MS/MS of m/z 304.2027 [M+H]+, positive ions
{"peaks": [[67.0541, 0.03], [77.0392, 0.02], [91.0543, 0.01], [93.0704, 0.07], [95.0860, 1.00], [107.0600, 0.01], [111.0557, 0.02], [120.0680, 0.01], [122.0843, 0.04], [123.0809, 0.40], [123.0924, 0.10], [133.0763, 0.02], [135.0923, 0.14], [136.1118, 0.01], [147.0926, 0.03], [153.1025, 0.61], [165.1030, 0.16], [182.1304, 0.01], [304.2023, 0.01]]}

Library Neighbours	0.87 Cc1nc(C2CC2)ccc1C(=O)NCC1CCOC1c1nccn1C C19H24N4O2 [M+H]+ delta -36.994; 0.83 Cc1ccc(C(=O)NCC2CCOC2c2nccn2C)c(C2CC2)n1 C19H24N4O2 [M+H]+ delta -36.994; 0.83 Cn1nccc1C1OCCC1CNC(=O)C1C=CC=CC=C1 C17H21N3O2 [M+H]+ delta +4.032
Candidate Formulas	C10H25N9S (+0.2 ppm), C14H26FN3O3 (-1.3 ppm), C17H25N3O2 (+2.5 ppm), C14H29N3O2S (-8.7 ppm), C12H23F2N7 (-9.5 ppm); 10 CHNOPSFCl formulas within 10 ppm
Formula	C17H25N3O2
Precursor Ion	C17H26N3O2+
Fragments	153.1025 C8H13N2O+, 123.0809 C8H11O+, 95.0860 C7H11+
Smiles	CC(C(=O)NCC1CCOC1c1nccn1C)=C1CCCC1
Instrument	Bruker timsTOF Pro 2
Collision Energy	40 eV
Ccs	176.0
